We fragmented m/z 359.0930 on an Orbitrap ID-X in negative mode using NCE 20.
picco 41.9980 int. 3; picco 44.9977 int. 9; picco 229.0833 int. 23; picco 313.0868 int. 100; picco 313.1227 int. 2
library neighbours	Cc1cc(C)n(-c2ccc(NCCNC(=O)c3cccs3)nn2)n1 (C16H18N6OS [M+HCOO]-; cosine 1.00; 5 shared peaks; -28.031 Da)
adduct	[M+HCOO]-
candidate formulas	C14H14N6OS (-0.6 ppm), C9H17F2N4O4P (-2.4 ppm), C16H15ClN4O (+4.3 ppm), C13H18F4O2S (-5.0 ppm); 31 CHNOPSFCl formulas within 5 ppm
formula	C14H14N6OS
diagnostic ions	41.9980 = cyanate
smiles	O=C(NCCNc1ccc(-n2cccn2)nn1)c1cccs1
